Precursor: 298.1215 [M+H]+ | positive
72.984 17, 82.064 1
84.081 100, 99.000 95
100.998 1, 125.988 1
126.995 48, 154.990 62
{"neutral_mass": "297.1132", "formula": "C15H20ClNO3", "fragments": "154.990 C7H4ClO2+; 99.000 C5H4Cl+; 84.081 C5H10N+", "diagnostic_ions": "84.081 = tetrahydropyridinium (piperidine type)", "smiles": "O(CCC)C1CCCN(C(=O)c2cc(Cl)ccc2O)C1", "name": "4-chloro-2-(3-propoxypiperidine-1-carbonyl)phenol", "instrument": "Bruker timsTOF Pro 2", "collision_energy": "60 eV", "ccs": "166.6"}
